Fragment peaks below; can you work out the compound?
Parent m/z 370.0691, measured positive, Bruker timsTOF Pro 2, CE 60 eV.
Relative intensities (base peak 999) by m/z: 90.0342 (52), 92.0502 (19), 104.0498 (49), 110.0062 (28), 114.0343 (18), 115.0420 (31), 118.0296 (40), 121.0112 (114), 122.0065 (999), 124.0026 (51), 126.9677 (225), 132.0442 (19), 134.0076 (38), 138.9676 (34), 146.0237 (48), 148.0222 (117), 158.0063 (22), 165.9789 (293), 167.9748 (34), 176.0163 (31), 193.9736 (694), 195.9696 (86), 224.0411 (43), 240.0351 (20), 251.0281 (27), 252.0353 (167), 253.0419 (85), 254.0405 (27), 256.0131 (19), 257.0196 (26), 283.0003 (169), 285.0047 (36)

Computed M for [M+H]+: 370.0691 - 1.0073 = 369.0618
Tolerance 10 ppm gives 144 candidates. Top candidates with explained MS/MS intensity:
C15H16FN3O3S2 +0.3 ppm, 83%
C16H20NO3PS2 -1.1 ppm, 79%
C18H15N3O2S2 +3.4 ppm, 89%
Going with C18H15N3O2S2 here - most fragments fit it, +3.4 ppm off, RDBE 13.
Consistent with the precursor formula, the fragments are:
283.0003 C14H7N2OS2+, loss of C4H9NO
193.9736 C8H4NOS2+, loss of C10H12N2O
165.9789 C7H4NS2+, loss of C11H12N2O2
146.0237 C8H4NO2+, loss of C10H12N2S2
118.0296 C7H4NO+, loss of C11H12N2OS2
104.0498 C7H6N+, loss of C11H10N2O2S2
90.0342 C6H4N+, loss of C12H12N2O2S2
The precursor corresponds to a C18H15N3O2S2 species with structure C1CC1NC(=O)c1cccc(NC(=O)c2csc(-c3cccs3)n2)c1.
